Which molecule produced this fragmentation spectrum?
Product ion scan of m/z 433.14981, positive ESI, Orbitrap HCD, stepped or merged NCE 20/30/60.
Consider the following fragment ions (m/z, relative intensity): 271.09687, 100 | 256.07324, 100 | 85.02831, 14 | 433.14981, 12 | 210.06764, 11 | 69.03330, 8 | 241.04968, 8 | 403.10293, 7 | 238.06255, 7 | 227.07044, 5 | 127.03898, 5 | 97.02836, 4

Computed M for [M+H]+: 433.14981 - 1.0073 = 432.1425
5 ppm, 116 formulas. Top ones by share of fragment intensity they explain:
C18H21ClN8O3 0.0 ppm, 100%
C17H21N8O4P +0.5 ppm, 100%
C23H28O4S2 -0.9 ppm, 100%
C22H24O9 +1.2 ppm, 100%
Rather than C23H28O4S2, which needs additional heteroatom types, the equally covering C22H24O9 is selected (+1.2 ppm, RDBE 11).
Identify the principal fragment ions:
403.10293 C20H19O9+, loss of C2H6
271.09687 C16H15O4+, loss of an anhydrohexose (C6H10O5)
256.07324 C15H12O4+, loss of C7H13O5
241.04968 C14H9O4+, loss of C8H16O5
210.06764 C14H10O2+, loss of C8H15O7
85.02831 C4H5O2+, loss of C18H20O7
69.03330 C4H5O+, loss of C18H20O8
Putative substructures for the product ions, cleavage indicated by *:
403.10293 *Oc1c(O)ccc2c1C(=O)c1c(O)cc(*)cc1C2C1OC(CO)C(O)C(O)C1O
271.09687 *C1c2cc(C)cc(O)c2C(=O)c2c1ccc(O)c2OC
256.07324 *c1cc(C)cc(O)c1C(=O)c1c(*)ccc(O)c1OC
State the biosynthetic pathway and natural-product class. Polyketides; Polycyclic aromatic polyketides; Anthraquinones and anthrones
Identified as Homonataloin B (C22H24O9); SMILES: c1c(C)cc(O)c2c1C(C1OC(CO)C(O)C(O)C1O)c1ccc(O)c(OC)c1C2=O
